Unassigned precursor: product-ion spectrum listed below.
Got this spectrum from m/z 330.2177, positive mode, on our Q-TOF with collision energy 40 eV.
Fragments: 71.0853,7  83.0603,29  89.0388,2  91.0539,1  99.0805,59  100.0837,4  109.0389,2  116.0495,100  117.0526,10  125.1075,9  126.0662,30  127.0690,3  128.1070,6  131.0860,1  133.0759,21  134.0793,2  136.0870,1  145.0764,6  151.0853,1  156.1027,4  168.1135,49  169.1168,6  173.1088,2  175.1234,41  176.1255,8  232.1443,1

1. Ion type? [M+H]+
2. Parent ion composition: C19H28N3O2+
3. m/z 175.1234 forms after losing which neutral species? C8H13NO2
4. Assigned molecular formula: C19H27N3O2
5. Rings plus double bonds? 8
6. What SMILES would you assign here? CC(C)N(Cc1ccc(C#N)cc1)C(=O)CNC(=O)CC(C)(C)C
